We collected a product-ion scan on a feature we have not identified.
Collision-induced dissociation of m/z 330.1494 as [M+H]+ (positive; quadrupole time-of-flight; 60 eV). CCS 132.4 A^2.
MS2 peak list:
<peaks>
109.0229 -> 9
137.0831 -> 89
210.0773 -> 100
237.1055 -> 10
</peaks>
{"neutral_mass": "329.1423", "precursor_ion": "C15H20N7S+", "fragments": "137.0831 C6H9N4+", "formula": "C15H19N7S", "rdbe": "10", "groups": "piperidine; thiophene; pyrimidine", "smiles": "Cc1csc2ncnc(N3CCC(c4nc(=N)n(C)[nH]4)CC3)c12", "name": "2-methyl-5-(1-{5-methylthieno[2,3-d]pyrimidin-4-yl}piperidin-4-yl)-2,3-dihydro-1H-1,2,4-triazol-3-imine"}
